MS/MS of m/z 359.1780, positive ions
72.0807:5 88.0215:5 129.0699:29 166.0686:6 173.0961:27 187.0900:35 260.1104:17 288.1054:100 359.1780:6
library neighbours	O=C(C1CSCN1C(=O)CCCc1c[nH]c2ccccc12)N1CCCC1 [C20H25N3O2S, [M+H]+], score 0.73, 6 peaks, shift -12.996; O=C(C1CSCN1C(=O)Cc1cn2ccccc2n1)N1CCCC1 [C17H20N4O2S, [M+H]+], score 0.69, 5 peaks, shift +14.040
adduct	[M+H]+
formula	C20H26N2O2S
fragments	288.1054 C16H18NO2S+, 187.0900 C8H15N2OS+, 129.0699 C10H9+
smiles	O=C(C1CSCN1C(=O)CC1CCc2ccccc2C1)N1CCCC1
instrument	Orbitrap ID-X
collision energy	NCE 15%
